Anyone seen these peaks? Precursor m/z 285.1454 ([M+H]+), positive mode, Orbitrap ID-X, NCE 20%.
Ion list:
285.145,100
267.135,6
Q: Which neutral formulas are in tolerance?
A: C10H21FN2O6 (-0.8 ppm), C14H16N6O (-1.5 ppm), C16H19F3O (-2.4 ppm); 13 CHNOPSFCl formulas within 5 ppm
Q: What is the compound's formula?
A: C14H16N6O
Q: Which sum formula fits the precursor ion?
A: C14H17N6O+
Q: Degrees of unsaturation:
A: 10
Q: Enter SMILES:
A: Cn1ncc2c(Nc3ccccc3)nc(NCCO)nc21
